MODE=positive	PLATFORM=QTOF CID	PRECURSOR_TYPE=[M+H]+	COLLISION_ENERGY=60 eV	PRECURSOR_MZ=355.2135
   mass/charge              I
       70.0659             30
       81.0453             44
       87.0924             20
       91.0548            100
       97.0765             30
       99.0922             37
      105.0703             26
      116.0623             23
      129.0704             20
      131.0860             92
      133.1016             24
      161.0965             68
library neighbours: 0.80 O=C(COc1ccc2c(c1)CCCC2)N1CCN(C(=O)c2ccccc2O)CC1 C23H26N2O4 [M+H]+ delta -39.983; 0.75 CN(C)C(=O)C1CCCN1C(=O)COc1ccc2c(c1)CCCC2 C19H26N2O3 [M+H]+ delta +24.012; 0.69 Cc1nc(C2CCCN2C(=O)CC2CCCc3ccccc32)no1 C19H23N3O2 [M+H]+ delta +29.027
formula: C20H26N4O2
rdbe: 10
smiles: O=C(COc1ccc2c(c1)CCCC2)N1CCN(Cc2ncc[nH]2)CC1
